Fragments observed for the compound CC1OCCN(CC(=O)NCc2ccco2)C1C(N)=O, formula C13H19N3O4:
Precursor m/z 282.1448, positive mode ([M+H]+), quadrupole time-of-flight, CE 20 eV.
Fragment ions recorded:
mz,intensity,formula
81.034,11,C5H5O+
100.075,5,C5H10NO+
112.076,28,C6H10NO+
156.090,7,C7H12N2O2+
157.098,13,C7H13N2O2+
237.124,100,C12H17N2O3+
282.146,7,C13H20N3O4+
Ion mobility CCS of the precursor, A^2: 165.4
